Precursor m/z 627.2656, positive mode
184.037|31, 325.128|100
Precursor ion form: [2M+Na]+. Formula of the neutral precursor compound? C15H18N4O3. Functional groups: amide; pyridine. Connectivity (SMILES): Cc1noc(C(C)(C)NC(=O)c2cc3c([nH]c2=O)CCC3)n1. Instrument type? Bruker timsTOF Pro 2. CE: 20/40/60 eV combined. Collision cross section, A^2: 236.1.
